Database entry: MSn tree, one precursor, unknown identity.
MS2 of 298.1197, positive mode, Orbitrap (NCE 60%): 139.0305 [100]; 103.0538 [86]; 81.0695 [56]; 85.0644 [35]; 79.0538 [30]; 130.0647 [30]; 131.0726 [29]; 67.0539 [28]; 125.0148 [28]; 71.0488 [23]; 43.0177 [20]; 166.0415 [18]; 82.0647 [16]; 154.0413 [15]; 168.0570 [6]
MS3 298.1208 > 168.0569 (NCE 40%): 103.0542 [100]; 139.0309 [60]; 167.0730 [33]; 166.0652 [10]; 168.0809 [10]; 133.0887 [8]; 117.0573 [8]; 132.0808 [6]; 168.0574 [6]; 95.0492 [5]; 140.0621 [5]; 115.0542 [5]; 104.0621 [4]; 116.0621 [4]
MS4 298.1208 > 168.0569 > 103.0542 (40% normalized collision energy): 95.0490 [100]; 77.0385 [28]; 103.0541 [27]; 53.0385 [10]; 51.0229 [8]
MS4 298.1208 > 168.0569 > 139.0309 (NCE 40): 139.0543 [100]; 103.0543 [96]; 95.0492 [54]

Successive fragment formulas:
C15H21ClNO3+ -(C6H10O3)-> C9H11ClN+ -(CH4ClN)-> C8H7+
C15H21ClNO3+ -(C6H10O3)-> C9H11ClN+ -(CH3N)-> C8H8Cl+
1. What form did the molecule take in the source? [M+H]+
2. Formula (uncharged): C15H20ClNO3
3. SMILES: O=C(O)CC1CCN(CC(O)c2cccc(Cl)c2)CC1
